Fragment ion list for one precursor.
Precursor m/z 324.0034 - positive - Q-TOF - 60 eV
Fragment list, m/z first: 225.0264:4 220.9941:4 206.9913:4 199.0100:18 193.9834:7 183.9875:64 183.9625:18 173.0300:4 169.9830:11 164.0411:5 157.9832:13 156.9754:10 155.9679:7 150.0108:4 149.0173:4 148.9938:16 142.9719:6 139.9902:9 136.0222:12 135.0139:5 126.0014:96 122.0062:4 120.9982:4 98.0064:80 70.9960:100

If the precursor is [M+H]+, then M = 324.0034 - 1.0073 = 322.9961 Da.
Elemental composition C13H10ClN3OS2 (+2.3 ppm, RDBE 10), picked from 82 formulas within 10 ppm.
MS2 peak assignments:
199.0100 C8H8ClN2S+, loss of C5H3NOS
169.9830 C7H5ClNS+, loss of C6H6N2OS
164.0411 C8H8N2S+, loss of C5H3ClNOS
149.0173 C7H5N2S+, loss of C6H6ClNOS
136.0222 C7H6NS+, loss of C6H5ClN2OS
135.0139 C7H5NS+, loss of C6H6ClN2OS
126.0014 C5H4NOS+, loss of C8H7ClN2S
98.0064 C4H4NS+, loss of C9H7ClN2OS
This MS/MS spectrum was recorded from Cc1ncsc1C(=O)N(C)c1nc2cc(Cl)ccc2s1, which has the formula C13H10ClN3OS2.
